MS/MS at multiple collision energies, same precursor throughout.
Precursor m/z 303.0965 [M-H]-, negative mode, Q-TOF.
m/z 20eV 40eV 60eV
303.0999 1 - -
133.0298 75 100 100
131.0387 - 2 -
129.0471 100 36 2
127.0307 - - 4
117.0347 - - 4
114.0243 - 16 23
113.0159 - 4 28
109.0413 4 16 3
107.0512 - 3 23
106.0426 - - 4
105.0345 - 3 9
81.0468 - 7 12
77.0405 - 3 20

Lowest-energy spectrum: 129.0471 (C5H6FN2O-) on top. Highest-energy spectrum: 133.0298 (C8H5O2-) on top.
Fragments	133.0298 C8H5O2-; 129.0471 C5H6FN2O-; 109.0413 C5H5N2O-
Formula	C13H15F3N2O3
Smiles	CN(CC(F)(F)F)C(=O)CNC(=O)Cc1ccccc1O
